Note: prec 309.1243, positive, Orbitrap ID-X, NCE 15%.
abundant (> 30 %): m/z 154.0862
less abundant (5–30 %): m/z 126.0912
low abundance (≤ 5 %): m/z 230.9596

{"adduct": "[M+H]+", "candidate_formulas": "C13H19F3N2OS (0.0 ppm), C15H17FN2O4 (-0.7 ppm), C10H18ClFN6O2 (+2.1 ppm), C8H14F2N8O3 (+4.3 ppm); 21 CHNOPSFCl formulas within 5 ppm", "formula": "C15H17FN2O4", "precursor_ion": "C15H18FN2O4+", "groups": "carboxylic acid, amide, lactam, benzene ring, aryl fluoride", "smiles": "O=C(CN1CCCCCC1=O)Nc1ccc(F)c(C(=O)O)c1"}
